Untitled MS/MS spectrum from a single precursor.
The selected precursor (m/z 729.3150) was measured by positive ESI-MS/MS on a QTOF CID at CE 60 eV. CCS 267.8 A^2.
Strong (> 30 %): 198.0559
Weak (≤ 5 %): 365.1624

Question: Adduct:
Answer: [2M+H]+
Question: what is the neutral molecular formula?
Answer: C20H20N4O3
Question: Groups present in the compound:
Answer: amide; benzene ring; pyridine
Question: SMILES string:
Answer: O=C(c1ccc(Oc2cccnc2)cc1)N1CCCCCC1c1ncon1
